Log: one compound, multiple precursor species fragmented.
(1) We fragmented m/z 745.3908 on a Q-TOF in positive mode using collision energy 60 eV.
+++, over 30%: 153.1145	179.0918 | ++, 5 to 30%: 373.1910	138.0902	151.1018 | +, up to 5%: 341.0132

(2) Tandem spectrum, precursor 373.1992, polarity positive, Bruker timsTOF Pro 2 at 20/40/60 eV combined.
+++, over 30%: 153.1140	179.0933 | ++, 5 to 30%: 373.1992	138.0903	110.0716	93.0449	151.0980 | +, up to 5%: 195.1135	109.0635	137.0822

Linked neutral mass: 372.1918 from 745.3908 as [2M+H]+, 372.1919 from 373.1992 as [M+H]+
1. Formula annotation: C18H24N6O3
2. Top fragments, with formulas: from the [2M+H]+ precursor, 153.1145 C7H13N4+, 138.0902 C8H12NO+
3. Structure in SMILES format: COc1ccc(C2OCCC2NC(=O)Nc2cc(C)nnc2N(C)C)cn1
